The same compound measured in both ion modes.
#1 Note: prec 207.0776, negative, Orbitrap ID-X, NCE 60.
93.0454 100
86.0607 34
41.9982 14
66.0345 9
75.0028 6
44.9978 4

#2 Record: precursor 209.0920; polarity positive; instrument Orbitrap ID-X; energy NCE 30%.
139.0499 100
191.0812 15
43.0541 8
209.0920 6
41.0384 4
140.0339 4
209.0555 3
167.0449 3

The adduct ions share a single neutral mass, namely 208.0849 from 207.0776 as [M-H]-; 208.0847 from 209.0920 as [M+H]+.
formula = C10H12N2O3
fragments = from the [M-H]- precursor, 93.0454 C5H5N2-, 86.0607 C4H8NO-, 66.0345 C4H4N-, 44.9978 CHO2-, 41.9982 CNO-
name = 2-isobutyramidoisonicotinic acid
smiles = CC(C)C(=O)Nc1cc(C(=O)O)ccn1
